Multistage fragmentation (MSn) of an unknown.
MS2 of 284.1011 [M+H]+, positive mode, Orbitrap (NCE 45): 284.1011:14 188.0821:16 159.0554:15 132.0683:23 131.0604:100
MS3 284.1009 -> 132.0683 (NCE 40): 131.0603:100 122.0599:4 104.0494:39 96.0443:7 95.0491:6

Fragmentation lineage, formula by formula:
C13H13F3N3O+ -(C5H5F3NO)-> C8H8N2+
FORMULA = C13H12F3N3O
SMILES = O=C(Cc1c[nH]c2ncccc12)N1CC(C(F)(F)F)C1
